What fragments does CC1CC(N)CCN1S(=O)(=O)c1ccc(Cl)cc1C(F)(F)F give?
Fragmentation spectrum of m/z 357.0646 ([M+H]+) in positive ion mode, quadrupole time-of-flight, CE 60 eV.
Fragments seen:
# small peaks [0-5%]
219.963 [C7H4ClFNO2S+]; 169.009; 123.996; 100.019; 96.082 [C6H10N+]; 82.066 [C5H8N+]
# mid-size peaks [5-30%]
199.957 [C7H3ClNO2S+]; 175.985; 164.002; 151.991; 147.989; 144.018 [C7H3F3+]; 135.996; 134.041
# big peaks [30-100%]
178.988
